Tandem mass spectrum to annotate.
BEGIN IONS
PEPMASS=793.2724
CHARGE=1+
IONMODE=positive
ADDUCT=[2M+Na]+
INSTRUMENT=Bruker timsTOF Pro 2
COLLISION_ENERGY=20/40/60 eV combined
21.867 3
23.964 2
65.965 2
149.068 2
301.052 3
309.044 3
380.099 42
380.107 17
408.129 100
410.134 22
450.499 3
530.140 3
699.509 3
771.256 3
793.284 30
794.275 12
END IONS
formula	C18H20ClN7O
smiles	CCCc1nc(C(=O)NC2(c3nnc[nH]3)CCC2)nn1-c1ccccc1Cl
